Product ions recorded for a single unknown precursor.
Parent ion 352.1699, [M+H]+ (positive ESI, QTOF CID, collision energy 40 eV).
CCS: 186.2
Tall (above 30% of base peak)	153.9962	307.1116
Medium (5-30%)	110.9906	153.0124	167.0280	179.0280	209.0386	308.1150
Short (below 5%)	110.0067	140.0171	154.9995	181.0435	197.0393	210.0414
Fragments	307.1116 C15H19N2O3S+; 179.0280 C8H7N2OS+; 167.0280 C7H7N2OS+; 153.9962 C6H4NO2S+; 153.0124 C6H5N2OS+
Formula	C17H25N3O3S
Smiles	C1CCCC12CN(C(=O)c1ccc(C(N)=O)s1)C(CN(C)C)CO2
